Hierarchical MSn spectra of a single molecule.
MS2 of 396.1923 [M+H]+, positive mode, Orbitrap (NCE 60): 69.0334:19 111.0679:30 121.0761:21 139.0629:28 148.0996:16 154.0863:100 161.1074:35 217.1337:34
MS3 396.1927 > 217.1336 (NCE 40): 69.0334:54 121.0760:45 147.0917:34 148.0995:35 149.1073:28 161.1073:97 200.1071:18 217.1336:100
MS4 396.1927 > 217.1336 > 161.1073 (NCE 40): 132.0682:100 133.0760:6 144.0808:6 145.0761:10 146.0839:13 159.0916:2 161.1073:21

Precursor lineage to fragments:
C22H26N3O4+ -(C9H9NO3)-> C13H17N2O+ -(C3H4O)-> C10H13N2+
Question: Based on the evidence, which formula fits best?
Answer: C22H25N3O4
Question: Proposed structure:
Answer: COc1cc(NC(=O)Nc2ccc3c(c2)CCCN3C(=O)C2CC2)cc(OC)c1
